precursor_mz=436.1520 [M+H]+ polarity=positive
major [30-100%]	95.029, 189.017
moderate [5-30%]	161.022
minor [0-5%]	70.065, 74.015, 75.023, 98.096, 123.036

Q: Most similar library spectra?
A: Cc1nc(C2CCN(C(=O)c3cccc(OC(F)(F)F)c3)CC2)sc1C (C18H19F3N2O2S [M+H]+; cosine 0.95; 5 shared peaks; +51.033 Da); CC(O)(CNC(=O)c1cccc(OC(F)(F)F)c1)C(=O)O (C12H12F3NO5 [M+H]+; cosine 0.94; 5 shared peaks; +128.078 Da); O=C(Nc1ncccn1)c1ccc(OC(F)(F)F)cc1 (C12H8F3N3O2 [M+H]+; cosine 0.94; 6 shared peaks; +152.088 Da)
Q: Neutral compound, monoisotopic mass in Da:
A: 435.1440
Q: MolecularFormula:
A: C18H24F3N3O4S
Q: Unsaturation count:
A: 7
Q: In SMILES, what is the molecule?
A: O=C(c1ccc(OC(F)(F)F)cc1)N1CCN(S(=O)(=O)N2CCCCCC2)CC1
Q: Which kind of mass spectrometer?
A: Bruker timsTOF Pro 2
Q: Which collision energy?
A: 60 eV
Q: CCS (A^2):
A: 198.9
